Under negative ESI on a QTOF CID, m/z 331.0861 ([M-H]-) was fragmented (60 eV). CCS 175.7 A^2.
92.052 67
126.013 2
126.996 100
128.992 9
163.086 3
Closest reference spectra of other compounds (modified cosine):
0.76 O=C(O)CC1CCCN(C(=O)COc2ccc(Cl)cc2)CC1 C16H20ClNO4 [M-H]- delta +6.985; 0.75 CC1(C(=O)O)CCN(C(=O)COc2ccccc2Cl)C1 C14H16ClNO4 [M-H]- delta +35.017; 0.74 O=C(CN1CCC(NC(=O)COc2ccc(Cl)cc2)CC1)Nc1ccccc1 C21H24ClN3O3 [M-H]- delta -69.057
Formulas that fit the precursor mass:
C17H17ClN2O3 (+1.8 ppm), C13H18F2N4S2 (-2.2 ppm), C15H13F5N2O (-4.3 ppm), C11H18F2O9 (+4.5 ppm); 83 CHNOPSFCl formulas within 10 ppm
Identify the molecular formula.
C17H17ClN2O3
Label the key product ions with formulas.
126.996 C6H4ClO-, 92.052 C6H6N-
Which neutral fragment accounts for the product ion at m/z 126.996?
C11H12N2O2
Structural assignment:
Clc1ccc(OCC(=O)NC(C)C(=O)Nc2ccccc2)cc1
